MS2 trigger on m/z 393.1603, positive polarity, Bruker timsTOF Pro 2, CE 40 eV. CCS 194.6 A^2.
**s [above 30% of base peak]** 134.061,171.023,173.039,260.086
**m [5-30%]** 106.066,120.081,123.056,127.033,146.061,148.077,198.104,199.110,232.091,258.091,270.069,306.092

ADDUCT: [M+H]+
FORMULA: C18H24N4O4S
SMILES: C1CN(S(=O)(=O)c2c(C)nn(CC(=O)N(C)c3ccccc3)c2C)CCO1
